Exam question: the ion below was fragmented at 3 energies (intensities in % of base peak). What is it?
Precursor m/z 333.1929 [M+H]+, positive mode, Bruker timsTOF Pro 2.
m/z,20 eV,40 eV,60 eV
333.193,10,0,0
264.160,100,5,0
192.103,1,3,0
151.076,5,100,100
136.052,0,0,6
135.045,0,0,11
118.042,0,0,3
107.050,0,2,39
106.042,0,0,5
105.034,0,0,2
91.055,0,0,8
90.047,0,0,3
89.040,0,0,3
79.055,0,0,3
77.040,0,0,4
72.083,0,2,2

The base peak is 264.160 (C15H22NO3+) when the collision energy is low and 151.076 (C9H11O2+) when it is high.
FORMULA	C17H24N4O3
SMILES	COc1ccc(CCC(=O)NC(C)C(C)n2cncn2)cc1OC
